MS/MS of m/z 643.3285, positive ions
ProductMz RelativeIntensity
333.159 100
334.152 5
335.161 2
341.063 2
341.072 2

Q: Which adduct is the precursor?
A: [2M+Na]+
Q: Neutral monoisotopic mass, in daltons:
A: 310.1693
Q: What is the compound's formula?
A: C16H23FN2O3
Q: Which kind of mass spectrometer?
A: Bruker timsTOF Pro 2
Q: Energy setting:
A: 20 eV
Q: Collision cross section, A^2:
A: 241.0
